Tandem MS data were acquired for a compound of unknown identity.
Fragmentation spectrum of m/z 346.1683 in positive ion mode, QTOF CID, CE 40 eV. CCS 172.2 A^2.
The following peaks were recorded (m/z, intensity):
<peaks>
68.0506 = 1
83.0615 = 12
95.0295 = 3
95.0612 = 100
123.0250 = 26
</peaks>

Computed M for [M+H]+: 346.1683 - 1.0073 = 345.1610
Of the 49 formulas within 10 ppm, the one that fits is C17H20FN5O2 (+2.7 ppm, RDBE 10).
Subformula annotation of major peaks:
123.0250 C7H4FO+, loss of C10H17N5O
83.0615 C4H7N2+, loss of C13H14FN3O2
Record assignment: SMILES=Cc1[nH]ncc1CNC(=O)N1CCN(C(=O)c2cccc(F)c2)CC1; formula=C17H20FN5O2
